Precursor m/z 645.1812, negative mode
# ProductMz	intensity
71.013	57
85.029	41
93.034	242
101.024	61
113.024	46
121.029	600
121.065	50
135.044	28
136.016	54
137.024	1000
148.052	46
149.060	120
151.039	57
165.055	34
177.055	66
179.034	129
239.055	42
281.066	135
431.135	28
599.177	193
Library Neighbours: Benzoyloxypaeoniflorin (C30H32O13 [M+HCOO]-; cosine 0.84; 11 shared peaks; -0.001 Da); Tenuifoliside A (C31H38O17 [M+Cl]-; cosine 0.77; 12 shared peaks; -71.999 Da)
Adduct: [M+HCOO]-
Formula: C30H32O13
Rdbe: 15
Class: Lipids and lipid-like molecules / Prenol lipids
Np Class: Terpenoids / Monoterpenoids / Pinane monoterpenoids
Name: mudanpioside C
Smiles: CC12CC3(O)OC(O1)C1(COC(=O)c4ccccc4)C3CC21OC1OC(COC(=O)c2ccc(O)cc2)C(O)C(O)C1O
Main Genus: Paeonia
Instrument: Orbitrap ID-X
Collision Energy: merged NCE 15/20/60
